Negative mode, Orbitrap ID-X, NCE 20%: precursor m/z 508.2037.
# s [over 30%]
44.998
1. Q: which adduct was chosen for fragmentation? [M+HCOO]-
2. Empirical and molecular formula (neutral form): C22H30FN5O3S
3. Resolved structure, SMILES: Cc1nn(-c2ccc(F)cc2)c(C)c1S(=O)(=O)N1CCC(C(=O)N2CCN(C)CC2)CC1
4. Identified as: 1-(1-{[1-(4-FLUOROPHENYL)-3,5-DIMETHYL-1H-PYRAZOL-4-YL]SULFONYL}PIPERIDINE-4-CARBONYL)-4-METHYLPIPERAZINE
